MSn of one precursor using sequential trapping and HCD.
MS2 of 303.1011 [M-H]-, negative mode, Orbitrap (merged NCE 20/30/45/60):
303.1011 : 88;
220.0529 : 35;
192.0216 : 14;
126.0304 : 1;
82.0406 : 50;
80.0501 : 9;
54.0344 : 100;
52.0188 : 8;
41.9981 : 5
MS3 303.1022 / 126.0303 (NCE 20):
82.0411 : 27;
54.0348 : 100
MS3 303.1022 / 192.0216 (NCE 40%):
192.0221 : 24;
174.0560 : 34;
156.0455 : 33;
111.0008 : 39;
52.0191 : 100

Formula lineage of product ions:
C15H16ClN4O-, minus C5H9N3 gives C10H7ClNO-
Formula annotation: C15H17ClN4O
Assigned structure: Cn1nncc1C(=O)NC(c1ccc(Cl)cc1)C1CCC1
